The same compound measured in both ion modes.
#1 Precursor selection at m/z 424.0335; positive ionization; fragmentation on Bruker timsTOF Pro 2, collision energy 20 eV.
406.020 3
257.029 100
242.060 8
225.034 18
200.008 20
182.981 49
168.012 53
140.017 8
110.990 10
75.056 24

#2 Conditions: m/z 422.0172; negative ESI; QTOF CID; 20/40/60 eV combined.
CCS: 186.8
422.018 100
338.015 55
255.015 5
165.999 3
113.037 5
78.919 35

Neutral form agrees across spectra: 423.0262 from 424.0335 as [M+H]+; 423.0245 from 422.0172 as [M-H]-.
- Determine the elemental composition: C17H18BrN3O3S
- What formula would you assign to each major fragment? from the [M+H]+ precursor, 257.029 C10H14BrN2O+; 200.008 C8H11BrN+; 182.981 C8H8Br+; 168.012 C7H6NO2S+; 75.056 C2H7N2O+
- Any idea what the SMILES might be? CC(NC(=O)CNC(=O)CNC(=O)c1cccs1)c1ccccc1Br
- Name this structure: N-[1-(2-bromophenyl)ethyl]-2-{2-[(thiophen-2-yl)formamido]acetamido}acetamide
